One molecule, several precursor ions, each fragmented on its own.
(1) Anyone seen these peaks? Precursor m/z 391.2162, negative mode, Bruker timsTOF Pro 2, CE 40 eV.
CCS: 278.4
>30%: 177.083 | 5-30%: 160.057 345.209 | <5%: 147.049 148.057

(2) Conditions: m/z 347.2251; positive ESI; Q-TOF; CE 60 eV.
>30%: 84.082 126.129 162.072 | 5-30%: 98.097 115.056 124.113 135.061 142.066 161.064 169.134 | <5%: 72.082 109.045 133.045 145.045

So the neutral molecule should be 346.2180 from 391.2162 as [M+HCOO]-, 346.2178 from 347.2251 as [M+H]+.
- Based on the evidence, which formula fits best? C19H27FN4O
- Which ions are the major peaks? from the [M+HCOO]- precursor, 345.209 C19H26FN4O-; 177.083 C10H10FN2-; 160.057 C10H7FN-
- Propose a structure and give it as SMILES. CCCN1CCC(NC(=O)NCCc2c[nH]c3ccc(F)cc23)CC1
- Name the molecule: 3-[2-(5-fluoro-1H-indol-3-yl)ethyl]-1-(1-propylpiperidin-4-yl)urea
